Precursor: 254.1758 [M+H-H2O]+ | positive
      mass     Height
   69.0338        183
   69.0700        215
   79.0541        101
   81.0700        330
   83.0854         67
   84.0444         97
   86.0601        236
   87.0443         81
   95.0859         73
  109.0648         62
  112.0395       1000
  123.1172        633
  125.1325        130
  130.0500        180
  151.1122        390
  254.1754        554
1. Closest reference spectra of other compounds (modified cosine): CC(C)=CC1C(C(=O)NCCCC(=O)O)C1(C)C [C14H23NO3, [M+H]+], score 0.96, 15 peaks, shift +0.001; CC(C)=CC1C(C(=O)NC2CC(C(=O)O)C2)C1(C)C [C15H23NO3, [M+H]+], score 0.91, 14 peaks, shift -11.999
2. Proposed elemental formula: C14H25NO4
3. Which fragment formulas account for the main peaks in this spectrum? 112.0395 C5H6NO2+, 86.0601 C4H8NO+, 81.0700 C6H9+
4. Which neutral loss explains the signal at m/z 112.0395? C9H18O
5. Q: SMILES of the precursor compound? CCC(C)C(NC(=O)COC1CCCCC1)C(=O)O
6. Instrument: Bruker timsTOF Pro 2
7. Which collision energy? 20/40/60 eV combined
8. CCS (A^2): 158.7
